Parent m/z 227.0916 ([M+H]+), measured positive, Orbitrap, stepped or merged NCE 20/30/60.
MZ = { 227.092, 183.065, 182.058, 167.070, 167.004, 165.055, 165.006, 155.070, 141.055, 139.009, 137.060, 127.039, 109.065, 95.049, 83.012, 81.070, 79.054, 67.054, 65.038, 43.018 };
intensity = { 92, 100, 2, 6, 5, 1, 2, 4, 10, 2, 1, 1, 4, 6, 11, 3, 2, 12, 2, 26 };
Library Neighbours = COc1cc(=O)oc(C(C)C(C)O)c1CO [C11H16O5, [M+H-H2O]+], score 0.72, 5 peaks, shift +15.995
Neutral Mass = 226.0841
Candidate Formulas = C7H10F4N4 (+0.7 ppm), C11H14O5 (+0.9 ppm), C9H16F2O2S (+1.8 ppm), C12H18S2 (-3.0 ppm); 6 CHNOPSFCl formulas within 5 ppm
Formula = C11H14O5
Precursor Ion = C11H15O5+
Smiles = c12c(oc(=O)c(C)c1O)C(C)(O)C(C)OC2
Name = 4,8-Dihydroxy-3,7,8-trimethyl-5,7-dihydropyrano(4,3-b)pyran-2-one
